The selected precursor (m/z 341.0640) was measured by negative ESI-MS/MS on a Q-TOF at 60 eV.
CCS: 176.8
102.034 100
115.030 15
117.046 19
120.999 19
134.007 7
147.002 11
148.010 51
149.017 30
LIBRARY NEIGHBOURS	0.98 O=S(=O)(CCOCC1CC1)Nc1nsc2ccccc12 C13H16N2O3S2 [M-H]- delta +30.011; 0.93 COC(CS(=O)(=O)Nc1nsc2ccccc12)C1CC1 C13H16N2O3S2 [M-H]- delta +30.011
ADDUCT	[M-H]-
NEUTRAL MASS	342.0708
CANDIDATE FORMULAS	C12H18ClF2N2O3P (+0.3 ppm), C14H18N2O4S2 (+1.4 ppm), C22H11FO3 (+6.0 ppm); 112 CHNOPSFCl formulas within 10 ppm
FORMULA	C14H18N2O4S2
SMILES	COC(CS(=O)(=O)Nc1nsc2ccccc12)C1CCOC1
NAME	N-(1,2-benzothiazol-3-yl)-2-methoxy-2-(oxolan-3-yl)ethane-1-sulfonamide
